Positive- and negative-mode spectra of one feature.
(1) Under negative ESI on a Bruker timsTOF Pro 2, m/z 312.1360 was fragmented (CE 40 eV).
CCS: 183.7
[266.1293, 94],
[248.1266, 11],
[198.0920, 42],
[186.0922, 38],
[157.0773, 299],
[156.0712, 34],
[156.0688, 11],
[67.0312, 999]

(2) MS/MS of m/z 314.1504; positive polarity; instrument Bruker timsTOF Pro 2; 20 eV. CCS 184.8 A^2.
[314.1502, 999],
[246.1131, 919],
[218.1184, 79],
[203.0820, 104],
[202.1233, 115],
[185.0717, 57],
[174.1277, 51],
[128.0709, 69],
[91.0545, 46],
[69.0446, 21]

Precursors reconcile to 313.1433 from 312.1360 as [M-H]-; 313.1431 from 314.1504 as [M+H]+.
Which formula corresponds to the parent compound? C17H19N3O3
Assign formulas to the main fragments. from the [M+H]+ precursor, 246.1131 C14H16NO3+, 218.1184 C13H16NO2+, 202.1233 C13H16NO+, 185.0717 C11H9N2O+, 128.0709 C6H10NO2+
Putative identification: 1-{4-[(1H-imidazol-1-yl)methyl]benzoyl}piperidine-2-carboxylic acid
Molecular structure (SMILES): O=C(O)C1CCCCN1C(=O)c1ccc(Cn2ccnc2)cc1
